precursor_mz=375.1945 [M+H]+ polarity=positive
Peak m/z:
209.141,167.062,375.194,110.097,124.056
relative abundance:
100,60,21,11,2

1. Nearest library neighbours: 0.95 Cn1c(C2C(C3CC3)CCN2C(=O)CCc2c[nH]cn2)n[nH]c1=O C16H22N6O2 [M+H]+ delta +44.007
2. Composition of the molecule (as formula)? C18H23FN6O2
3. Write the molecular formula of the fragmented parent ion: C18H24FN6O2+
4. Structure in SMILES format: Cn1c(C2C(C3CC3)CCN2C(=O)NCCc2ncccc2F)n[nH]c1=O
5. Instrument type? Bruker timsTOF Pro 2
6. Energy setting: 20 eV
7. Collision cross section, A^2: 183.3
